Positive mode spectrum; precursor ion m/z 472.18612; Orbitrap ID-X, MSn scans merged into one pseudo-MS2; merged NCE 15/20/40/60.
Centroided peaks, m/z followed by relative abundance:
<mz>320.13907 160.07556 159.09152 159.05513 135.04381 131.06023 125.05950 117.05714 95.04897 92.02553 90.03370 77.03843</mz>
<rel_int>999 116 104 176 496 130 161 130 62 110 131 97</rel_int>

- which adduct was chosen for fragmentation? [M+H]+
- What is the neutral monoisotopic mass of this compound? 471.1794
- Formula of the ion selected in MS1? C27H26N3O5+
- Peak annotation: 320.13907 C19H18N3O2+, 159.09152 C10H11N2+, 135.04381 C8H7O2+, 92.02553 C6H4O+, 77.03843 C6H5+
- Give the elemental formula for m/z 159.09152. C10H11N2+
- The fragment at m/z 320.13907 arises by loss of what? C8H8O3
- Give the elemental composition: C27H25N3O5
- Tentative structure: COc1cccc(C(=O)N(C(=O)c2cccc(OC)c2)c2c(C)n(C)n(-c3ccccc3)c2=O)c1
